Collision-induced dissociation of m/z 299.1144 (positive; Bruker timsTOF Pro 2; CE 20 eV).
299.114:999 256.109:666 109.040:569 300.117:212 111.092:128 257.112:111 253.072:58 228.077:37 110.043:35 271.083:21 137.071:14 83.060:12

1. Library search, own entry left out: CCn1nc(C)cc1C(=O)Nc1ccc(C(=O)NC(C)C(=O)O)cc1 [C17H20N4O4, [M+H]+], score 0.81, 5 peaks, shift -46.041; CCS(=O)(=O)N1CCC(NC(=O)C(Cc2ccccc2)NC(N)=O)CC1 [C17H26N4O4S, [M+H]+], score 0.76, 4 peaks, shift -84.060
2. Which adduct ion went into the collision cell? [M+H-NH3]+
3. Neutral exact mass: 315.1331
4. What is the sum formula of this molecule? C15H17N5O3
5. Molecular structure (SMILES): CCn1nc(C)cc1C(=O)Nc1cccc(C(=O)NC(N)=O)c1
